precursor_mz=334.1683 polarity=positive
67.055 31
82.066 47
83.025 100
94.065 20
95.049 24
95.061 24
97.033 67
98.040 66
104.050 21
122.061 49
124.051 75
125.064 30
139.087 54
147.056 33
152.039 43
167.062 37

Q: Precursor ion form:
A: [M+H]+
Q: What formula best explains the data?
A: C16H20FN5O2
Q: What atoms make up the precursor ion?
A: C16H21FN5O2+
Q: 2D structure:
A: Cc1noc(C2CCCN(C(=O)NC(C)c3ccncc3F)C2)n1
Q: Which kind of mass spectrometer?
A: Bruker timsTOF Pro 2
Q: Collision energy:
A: 60 eV
Q: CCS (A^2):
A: 175.9
